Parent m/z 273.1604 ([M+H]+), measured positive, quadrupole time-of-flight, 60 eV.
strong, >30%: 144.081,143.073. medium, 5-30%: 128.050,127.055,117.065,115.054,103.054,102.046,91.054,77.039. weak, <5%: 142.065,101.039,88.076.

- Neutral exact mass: 272.1525
- What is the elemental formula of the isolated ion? C16H21N2O2+
- Which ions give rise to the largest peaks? 144.081 C10H10N+, 143.073 C10H9N+, 128.050 C9H6N+, 115.054 C9H7+, 77.039 C6H5+
- Which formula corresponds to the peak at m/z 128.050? C9H6N+
- Which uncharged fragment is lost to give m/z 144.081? C6H11NO2
- Diagnostic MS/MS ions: 77.039 = phenyl
- what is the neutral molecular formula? C16H20N2O2
- RDBE: 8
- Which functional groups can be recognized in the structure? amide, benzene ring, indole, morpholine
- Annotation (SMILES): Cn1cc(CCC(=O)N2CCOCC2)c2ccccc21
